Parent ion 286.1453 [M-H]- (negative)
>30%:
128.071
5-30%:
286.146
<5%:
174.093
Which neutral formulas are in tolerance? C17H21NO3 (+1.5 ppm), C12H21F4NO2 (+6.0 ppm), C11H23F2NO5 (-6.5 ppm); 15 CHNOPSFCl formulas within 10 ppm
State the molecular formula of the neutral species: C17H21NO3
Precursor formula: C17H20NO3-
Fragment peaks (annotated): 174.093 C11H12NO-; 128.071 C6H10NO2-
Anyone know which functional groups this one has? carboxylic acid; amide; benzene ring
Any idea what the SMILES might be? C=CC(CC(=O)NC1CCCC1C(=O)O)c1ccccc1
Instrument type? Bruker timsTOF Pro 2
Collision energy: 20 eV
CCS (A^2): 173.2
